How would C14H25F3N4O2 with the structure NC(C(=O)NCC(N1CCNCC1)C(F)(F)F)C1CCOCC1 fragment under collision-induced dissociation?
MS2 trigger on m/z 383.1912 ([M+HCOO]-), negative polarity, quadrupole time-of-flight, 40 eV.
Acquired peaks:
strong (>30%): 169.099 [C8H13N2O2-] 337.186 [C14H24F3N4O2-]
medium (5-30%): 157.099 [C7H13N2O2-] 167.083 317.180 [C14H23F2N4O2-]
weak (<5%): 68.995 [CF3-] 164.082 [C8H10N3O-] 166.098 [C8H12N3O-] 191.093
Collision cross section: 181.3
